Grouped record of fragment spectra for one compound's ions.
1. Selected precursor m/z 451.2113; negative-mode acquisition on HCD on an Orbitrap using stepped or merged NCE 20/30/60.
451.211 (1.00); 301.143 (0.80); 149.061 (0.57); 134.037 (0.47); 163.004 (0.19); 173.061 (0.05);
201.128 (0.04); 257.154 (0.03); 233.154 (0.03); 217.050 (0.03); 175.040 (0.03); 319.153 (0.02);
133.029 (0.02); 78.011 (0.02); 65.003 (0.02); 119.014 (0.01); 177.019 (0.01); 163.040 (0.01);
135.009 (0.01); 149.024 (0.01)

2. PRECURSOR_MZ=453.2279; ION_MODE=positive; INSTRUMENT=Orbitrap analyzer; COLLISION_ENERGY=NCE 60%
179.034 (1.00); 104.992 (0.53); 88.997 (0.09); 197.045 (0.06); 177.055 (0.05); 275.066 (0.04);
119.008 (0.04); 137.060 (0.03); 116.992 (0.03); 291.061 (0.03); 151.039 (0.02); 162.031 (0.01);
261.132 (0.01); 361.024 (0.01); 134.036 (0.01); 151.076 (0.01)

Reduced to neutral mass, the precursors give 452.2186 from 451.2113 as [M-H]-, 452.2206 from 453.2279 as [M+H]+.
Formula	C27H32O6
Fragments	from the [M-H]- precursor, 301.143 C18H21O4-, 173.061 C11H9O2-, 163.004 C8H3O4-, 149.061 C9H9O2-, 134.037 C8H6O2-
Class	Flavans
Smiles	C=C(C)C(CC=C(C)C)Cc1c(O)cc(OC)c2c1OC(c1ccc(O)cc1OC)CC2=O
Name	(2S)-2'-methoxykurarinone
